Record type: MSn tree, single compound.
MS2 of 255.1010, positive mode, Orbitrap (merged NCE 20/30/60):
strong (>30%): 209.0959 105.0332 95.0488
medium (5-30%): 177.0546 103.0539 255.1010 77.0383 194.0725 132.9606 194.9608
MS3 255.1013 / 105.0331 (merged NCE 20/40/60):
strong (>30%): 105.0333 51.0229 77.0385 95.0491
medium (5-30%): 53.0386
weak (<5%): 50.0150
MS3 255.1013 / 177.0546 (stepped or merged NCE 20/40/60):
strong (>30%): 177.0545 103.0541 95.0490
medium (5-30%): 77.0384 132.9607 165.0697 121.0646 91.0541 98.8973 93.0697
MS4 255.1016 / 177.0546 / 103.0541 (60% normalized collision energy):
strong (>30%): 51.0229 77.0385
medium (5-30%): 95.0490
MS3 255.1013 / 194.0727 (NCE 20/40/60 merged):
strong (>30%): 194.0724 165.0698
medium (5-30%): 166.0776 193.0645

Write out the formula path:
C16H15O3+, minus C9H10O2 gives C7H5O+
C16H15O3+, minus C6H6 gives C10H9O3+, minus C2H2O3 gives C8H7+
C16H15O3+, minus C2H5O2 gives C14H10O+
Adduct: [M+H]+
Formula: C16H14O3
Class: Benzenoids > Benzene and substituted derivatives > Benzophenones
Smiles: CC(C(=O)O)c1cccc(C(=O)c2ccccc2)c1
